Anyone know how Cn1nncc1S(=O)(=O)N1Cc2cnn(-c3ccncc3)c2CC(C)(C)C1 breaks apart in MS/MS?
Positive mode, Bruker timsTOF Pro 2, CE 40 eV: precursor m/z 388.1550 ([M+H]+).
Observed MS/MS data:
**tall, 30-100%** 243.1612 [C14H19N4+]
**medium, 5-30%** 173.0956; 241.1456 [C14H17N4+]
**short, 0-5%** 172.0881 [C10H10N3+]; 214.1345 [C13H16N3+]
CCS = 189.5
